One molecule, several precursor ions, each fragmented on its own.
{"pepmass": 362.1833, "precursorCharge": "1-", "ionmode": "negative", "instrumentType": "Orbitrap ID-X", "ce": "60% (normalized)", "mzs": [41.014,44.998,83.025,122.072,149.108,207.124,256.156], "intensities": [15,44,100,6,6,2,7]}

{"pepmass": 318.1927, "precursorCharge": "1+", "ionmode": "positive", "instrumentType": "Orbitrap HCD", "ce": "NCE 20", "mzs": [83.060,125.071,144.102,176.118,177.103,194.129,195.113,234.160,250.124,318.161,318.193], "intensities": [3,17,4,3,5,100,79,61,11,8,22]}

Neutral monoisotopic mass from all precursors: 317.1851 from 362.1833 as [M+HCOO]-, 317.1854 from 318.1927 as [M+H]+.
1. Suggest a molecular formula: C16H23N5O2
2. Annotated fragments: from the [M+HCOO]- precursor, 256.156 C14H18N5-; 149.108 C9H13N2-; 122.072 C6H8N3-; 83.025 C3H3N2O-; 41.014 CHN2-
3. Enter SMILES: Cc1nc(C(C)(C)NC(=O)c2cc(C3CCCCC3)[nH]n2)no1
